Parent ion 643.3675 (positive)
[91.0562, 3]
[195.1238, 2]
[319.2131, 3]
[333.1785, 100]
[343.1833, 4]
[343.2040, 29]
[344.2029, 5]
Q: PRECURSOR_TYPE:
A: [2M+Na]+
Q: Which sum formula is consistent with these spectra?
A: C16H26N2O4
Q: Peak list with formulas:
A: 333.1785 C16H26N2NaO4+
Q: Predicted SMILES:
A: COC1CCCCN(CC(=O)N2CCOC3(CCC3)C2)C1=O
Q: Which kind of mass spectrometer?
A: Bruker timsTOF Pro 2
Q: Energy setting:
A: stepped 20/40/60 eV
Q: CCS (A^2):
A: 251.7
